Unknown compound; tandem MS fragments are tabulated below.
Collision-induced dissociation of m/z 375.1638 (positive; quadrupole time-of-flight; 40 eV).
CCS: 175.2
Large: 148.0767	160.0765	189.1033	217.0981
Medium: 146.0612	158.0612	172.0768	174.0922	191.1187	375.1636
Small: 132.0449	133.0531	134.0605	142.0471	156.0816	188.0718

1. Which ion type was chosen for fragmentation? [M+H]+
2. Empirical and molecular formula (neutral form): C19H20F2N4O2
3. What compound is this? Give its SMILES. Fc1cncc(F)c1C(C)NC(=O)N1CC2CC(C1)c1cccc(=O)n1C2
